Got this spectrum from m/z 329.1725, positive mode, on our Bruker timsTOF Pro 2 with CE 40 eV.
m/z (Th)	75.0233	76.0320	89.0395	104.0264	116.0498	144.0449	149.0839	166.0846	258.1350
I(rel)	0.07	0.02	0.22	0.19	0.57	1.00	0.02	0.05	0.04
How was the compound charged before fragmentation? [M+H]+
Assigned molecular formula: C16H20N6O2
Deduced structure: N1(C(=O)NCC)CCN(C(=O)c2ccc(-n3ccnn3)cc2)CC1
Name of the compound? N-ethyl-4-[4-(1H-1,2,3-triazol-1-yl)benzoyl]piperazine-1-carboxamide
